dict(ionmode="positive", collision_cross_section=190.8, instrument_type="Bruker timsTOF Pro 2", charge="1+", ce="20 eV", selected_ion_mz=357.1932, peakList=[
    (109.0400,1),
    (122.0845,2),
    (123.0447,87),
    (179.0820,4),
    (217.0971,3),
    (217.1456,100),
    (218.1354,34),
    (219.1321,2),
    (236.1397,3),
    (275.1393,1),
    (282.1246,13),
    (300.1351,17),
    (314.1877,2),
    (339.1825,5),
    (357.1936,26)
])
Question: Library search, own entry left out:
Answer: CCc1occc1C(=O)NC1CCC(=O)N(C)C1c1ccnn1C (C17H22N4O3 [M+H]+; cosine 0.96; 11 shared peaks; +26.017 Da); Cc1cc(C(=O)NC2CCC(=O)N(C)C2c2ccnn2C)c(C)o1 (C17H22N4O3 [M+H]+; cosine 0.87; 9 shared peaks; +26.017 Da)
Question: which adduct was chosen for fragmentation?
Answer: [M+H]+
Question: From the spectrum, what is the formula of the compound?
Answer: C19H24N4O3
Question: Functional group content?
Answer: amide; lactam; furan; pyrazole
Question: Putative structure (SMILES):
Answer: Cc1cc(C(=O)NC2CCC(=O)N(C3CC3)C2c2ccnn2C)c(C)o1
